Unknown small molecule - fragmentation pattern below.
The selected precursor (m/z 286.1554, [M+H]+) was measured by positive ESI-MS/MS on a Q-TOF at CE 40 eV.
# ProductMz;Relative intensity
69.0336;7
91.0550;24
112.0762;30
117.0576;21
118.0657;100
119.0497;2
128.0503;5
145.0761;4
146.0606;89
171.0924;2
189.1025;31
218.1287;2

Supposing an [M+H]+ ion, M works out to 286.1554 - 1.0073 = 285.1481 Da.
Filtering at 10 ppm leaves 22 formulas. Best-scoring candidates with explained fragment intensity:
C7H21FN7O2P +1.0 ppm, 93%
C16H19N3O2 +1.4 ppm, 100%
C13H20FN3O3 -2.6 ppm, 58%
C11H20ClN7 +4.4 ppm, 74%
C9H16FN9O +6.8 ppm, 98%
Fragment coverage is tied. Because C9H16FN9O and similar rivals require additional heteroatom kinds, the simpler C16H19N3O2 is chosen (+1.4 ppm; RDBE 9).
Assigned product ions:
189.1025 C11H13N2O+, loss of C5H7NO
146.0606 C9H8NO+, loss of C7H12N2O
145.0761 C9H9N2+, loss of C7H11NO2
128.0503 C9H6N+, loss of C7H14N2O2
118.0657 C8H8N+, loss of C8H12N2O2
117.0576 C8H7N+, loss of C8H13N2O2
112.0762 C6H10NO+, loss of C10H10N2O
91.0550 C7H7+, loss of C9H13N3O2
69.0336 C4H5O+, loss of C12H15N3O
Which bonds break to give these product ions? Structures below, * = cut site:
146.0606 *C(=O)C1CC1c1cccnc1
118.0657 *C1CC1c1cccnc1
117.0576 *C1CC1c1cccnc1
69.0336 *C(=O)C1CC1
Verdict: O=C(C1CC1)N1CCN(C(=O)C2CC2c2cccnc2)C1 (formula C16H19N3O2).
Stereochemistry: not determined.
